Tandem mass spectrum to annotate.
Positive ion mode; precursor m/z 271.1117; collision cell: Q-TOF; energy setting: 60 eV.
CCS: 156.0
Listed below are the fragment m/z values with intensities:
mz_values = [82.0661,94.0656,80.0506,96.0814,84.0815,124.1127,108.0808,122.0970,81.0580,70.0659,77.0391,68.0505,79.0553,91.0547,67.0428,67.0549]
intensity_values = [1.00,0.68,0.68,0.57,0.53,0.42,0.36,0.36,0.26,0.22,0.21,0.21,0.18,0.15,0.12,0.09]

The [M+H]+ assignment implies a neutral mass of 271.1117 - 1.0073 = 270.1044 Da.
Elemental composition C12H18N2O3S (+2.3 ppm, RDBE 5), picked from 27 formulas within 10 ppm.
Fragment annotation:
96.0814 C6H10N+, loss of C6H9NO3S
94.0656 C6H8N+, loss of C6H11NO3S
84.0815 C5H10N+, loss of C7H9NO3S; tetrahydropyridinium (piperidine type)
82.0661 C5H8N+, loss of C7H11NO3S
80.0506 C5H6N+, loss of C7H13NO3S
Record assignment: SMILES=C=CCN1CCC(NS(=O)(=O)c2ccco2)CC1; formula=C12H18N2O3S
